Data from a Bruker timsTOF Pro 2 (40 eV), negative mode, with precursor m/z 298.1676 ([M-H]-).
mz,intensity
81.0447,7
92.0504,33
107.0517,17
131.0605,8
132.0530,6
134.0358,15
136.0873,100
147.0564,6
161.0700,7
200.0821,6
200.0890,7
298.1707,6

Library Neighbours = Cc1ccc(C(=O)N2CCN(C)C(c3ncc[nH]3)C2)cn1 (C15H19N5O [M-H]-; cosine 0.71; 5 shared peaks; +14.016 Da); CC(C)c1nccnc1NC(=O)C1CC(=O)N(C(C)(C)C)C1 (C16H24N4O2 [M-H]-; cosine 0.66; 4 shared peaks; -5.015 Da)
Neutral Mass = 299.1746
Formula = C16H21N5O
Fragments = 161.0700 C9H9N2O-, 136.0873 C7H10N3-, 134.0358 C6H4N3O-, 131.0605 C8H7N2-, 92.0504 C6H6N-
Smiles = CCN1CCN(C(=O)c2ccc(C)nc2)CC1c1ncc[nH]1
